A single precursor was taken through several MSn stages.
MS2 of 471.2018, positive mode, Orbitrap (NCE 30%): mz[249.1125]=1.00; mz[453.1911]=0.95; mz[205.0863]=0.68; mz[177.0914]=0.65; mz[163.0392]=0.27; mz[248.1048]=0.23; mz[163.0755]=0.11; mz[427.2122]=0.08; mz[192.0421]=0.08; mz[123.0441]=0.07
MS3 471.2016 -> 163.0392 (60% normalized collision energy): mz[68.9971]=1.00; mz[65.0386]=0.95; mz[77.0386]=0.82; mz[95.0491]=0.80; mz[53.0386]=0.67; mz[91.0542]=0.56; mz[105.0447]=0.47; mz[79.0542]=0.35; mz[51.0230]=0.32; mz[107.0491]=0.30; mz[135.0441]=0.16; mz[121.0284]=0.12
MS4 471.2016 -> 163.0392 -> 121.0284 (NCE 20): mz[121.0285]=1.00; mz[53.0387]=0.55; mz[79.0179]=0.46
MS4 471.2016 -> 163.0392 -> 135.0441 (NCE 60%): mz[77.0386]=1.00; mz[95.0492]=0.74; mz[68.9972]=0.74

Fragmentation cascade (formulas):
C26H31O8+ -(C17H24O5)-> C9H7O3+ -(C2H2O)-> C7H5O2+
C26H31O8+ -(C17H24O5)-> C9H7O3+ -(CO)-> C8H7O2+
Which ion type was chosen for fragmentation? [M+H]+
Anyone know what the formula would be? C26H30O8
Inferred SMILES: CCCCCc1cc2cc(O)cc(Oc3c(O)cc(O)c(C(=O)O)c3CCCCC)c2c(=O)o1
